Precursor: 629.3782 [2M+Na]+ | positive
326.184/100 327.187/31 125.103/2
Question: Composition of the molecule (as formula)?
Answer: C17H25N3O2
Question: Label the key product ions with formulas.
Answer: 326.184 C17H25N3NaO2+
Question: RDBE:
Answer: 7
Question: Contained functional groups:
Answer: amide, pyridine
Question: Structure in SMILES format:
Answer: CC1CC1C(=O)NCCC(=O)N(Cc1ccccn1)C(C)C
Question: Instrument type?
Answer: Bruker timsTOF Pro 2
Question: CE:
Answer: 40 eV
Question: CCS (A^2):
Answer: 242.5
